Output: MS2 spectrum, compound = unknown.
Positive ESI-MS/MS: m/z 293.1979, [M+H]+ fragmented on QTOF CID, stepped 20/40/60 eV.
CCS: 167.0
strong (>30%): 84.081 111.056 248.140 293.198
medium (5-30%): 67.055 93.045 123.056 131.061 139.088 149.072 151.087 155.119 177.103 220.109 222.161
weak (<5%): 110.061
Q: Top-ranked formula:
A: C15H24N4O2
Q: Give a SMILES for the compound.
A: CCNC(=O)N1CCC(Nc2cccc(OCC)n2)CC1
